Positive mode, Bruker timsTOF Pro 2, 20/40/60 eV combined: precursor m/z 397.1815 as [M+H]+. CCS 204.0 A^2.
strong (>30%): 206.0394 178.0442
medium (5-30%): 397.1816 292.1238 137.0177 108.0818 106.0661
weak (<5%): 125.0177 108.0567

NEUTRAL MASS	396.1732
PRECURSOR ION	C20H25N6OS+
FORMULA	C20H24N6OS
RDBE	12
GROUPS	amide, tertiary amine, pyridine, piperazine, pyrazole, thiazole
SMILES	Cc1nc(-c2cnn(C)c2)sc1C(=O)N1CCN(C(C)c2cccnc2)CC1
